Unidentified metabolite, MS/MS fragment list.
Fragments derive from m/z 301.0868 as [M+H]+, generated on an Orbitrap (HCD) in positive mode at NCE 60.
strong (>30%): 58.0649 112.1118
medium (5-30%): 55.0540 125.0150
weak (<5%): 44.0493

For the [M+H]+ case the neutral comes to 301.0868 - 1.0073 = 300.0795 Da.
Formula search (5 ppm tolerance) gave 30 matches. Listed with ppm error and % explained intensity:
C13H18ClN2O2P +0.3 ppm, 100%
C14H18Cl2N2O -0.3 ppm, 100%
C8H15F2N4O4P -1.2 ppm, 100%
Result: C14H18Cl2N2O (-0.3 ppm, RDBE 6). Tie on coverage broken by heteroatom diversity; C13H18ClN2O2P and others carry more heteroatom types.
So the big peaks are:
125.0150 C7H6Cl+, loss of C7H13ClN2O; chlorobenzyl
112.1118 C7H14N+, loss of C7H5Cl2NO
58.0649 C3H8N+, loss of C11H11Cl2NO
55.0540 C4H7+, loss of C10H12Cl2N2O
44.0493 C2H6N+, loss of C12H13Cl2NO
Fragment-to-structure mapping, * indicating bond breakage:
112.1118 *CN1CCCCCC1
Structure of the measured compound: 2-(azepan-1-yl)-N-(2,5-dichlorophenyl)acetamide, C14H18Cl2N2O, O=C(CN1CCCCCC1)Nc1cc(Cl)ccc1Cl.
